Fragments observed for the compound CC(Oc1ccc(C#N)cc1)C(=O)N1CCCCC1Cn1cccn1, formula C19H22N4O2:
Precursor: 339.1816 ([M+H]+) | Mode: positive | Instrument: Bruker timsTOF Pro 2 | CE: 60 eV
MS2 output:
69.0587/2
80.0505/4
81.0709/2
82.0663/100
96.0819/19
97.0894/54
98.0976/51
102.0348/3
110.0974/52
125.1206/16
138.0917/7
152.1080/96
